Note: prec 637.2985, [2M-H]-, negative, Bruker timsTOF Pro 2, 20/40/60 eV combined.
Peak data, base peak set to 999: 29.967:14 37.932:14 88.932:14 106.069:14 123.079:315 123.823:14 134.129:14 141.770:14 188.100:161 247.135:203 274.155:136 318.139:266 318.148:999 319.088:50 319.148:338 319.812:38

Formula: C16H21N3O4
Groups: carboxylic acid; amide; furan; pyrazole
Smiles: Cc1oc(C(C)C)cc1C(=O)Nc1cnn(C(C)(C)C(=O)O)c1
